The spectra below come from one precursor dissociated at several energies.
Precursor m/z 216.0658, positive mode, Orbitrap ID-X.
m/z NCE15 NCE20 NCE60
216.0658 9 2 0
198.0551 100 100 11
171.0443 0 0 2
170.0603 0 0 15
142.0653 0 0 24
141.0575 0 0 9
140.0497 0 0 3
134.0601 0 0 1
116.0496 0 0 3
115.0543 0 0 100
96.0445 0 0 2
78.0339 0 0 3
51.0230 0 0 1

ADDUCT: [M+H]+
FRAGMENTS: 198.0551 C12H8NO2+, 170.0603 C11H8NO+, 142.0653 C10H8N+
FORMULA: C12H9NO3
SMILES: O=C(O)c1ncccc1Oc1ccccc1
